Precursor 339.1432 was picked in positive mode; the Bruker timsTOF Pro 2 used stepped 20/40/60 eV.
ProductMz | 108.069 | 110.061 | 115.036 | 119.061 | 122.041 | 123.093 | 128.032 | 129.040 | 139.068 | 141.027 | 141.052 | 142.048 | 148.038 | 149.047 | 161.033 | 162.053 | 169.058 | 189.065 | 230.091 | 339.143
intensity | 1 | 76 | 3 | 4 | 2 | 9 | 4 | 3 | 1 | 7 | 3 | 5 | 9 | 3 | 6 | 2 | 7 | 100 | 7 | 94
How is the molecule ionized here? [M+H]+
Chemical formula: C16H17F3N4O
Sum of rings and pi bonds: 9
Annotated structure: CN(C(=O)Cn1nc(C(F)(F)F)c2c1CCC2)c1ccnc(C)c1
Which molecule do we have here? N-methyl-N-(2-methylpyridin-4-yl)-2-[3-(trifluoromethyl)-1H,4H,5H,6H-cyclopenta[c]pyrazol-1-yl]acetamide
